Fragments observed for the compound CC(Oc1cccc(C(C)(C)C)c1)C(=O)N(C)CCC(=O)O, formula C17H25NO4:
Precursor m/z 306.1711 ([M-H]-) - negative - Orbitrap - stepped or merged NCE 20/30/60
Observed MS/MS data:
strong (>30%): 149.0969 [C10H13O-] 162.1284 [C11H16N-] 306.1708 [C17H24NO4-]
medium (5-30%): 234.1496 [C14H20NO2-]
weak (<5%): 102.0557 [C4H8NO2-]
